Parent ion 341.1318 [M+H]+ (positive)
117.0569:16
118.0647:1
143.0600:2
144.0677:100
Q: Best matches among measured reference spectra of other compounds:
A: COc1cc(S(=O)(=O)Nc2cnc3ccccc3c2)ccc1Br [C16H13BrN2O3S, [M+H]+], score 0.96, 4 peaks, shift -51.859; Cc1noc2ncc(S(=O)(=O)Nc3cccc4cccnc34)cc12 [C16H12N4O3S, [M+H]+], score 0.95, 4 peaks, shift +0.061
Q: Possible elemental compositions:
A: C19H20N2O2S (-0.1 ppm), C19H17F5 (-1.5 ppm), C17H22FO4P (+1.6 ppm), C27H16 (-2.0 ppm), C8H20ClF3N6O3 (+2.3 ppm); 36 CHNOPSFCl formulas within 5 ppm
Q: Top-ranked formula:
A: C19H20N2O2S
Q: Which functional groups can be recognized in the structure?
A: sulfonamide; benzene ring; pyridine
Q: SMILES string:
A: Cc1cc(C)c(C)c(S(=O)(=O)Nc2cnc3ccccc3c2)c1C
Q: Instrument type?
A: Orbitrap ID-X
Q: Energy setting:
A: NCE 45%
